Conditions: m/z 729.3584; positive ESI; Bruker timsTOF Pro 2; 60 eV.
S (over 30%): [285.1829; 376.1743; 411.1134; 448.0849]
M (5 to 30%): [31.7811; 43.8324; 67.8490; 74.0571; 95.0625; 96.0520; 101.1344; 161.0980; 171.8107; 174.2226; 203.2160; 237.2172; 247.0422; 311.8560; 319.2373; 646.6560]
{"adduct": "[2M+Na]+", "formula": "C19H23N5O2", "precursor_ion": "C38H46N10NaO4+", "smiles": "CCC(CC)n1nc(C)cc1-c1nc(CC(=O)Nc2ccccc2)no1", "name": "2-{5-[3-methyl-1-(pentan-3-yl)-1H-pyrazol-5-yl]-1,2,4-oxadiazol-3-yl}-N-phenylacetamide"}
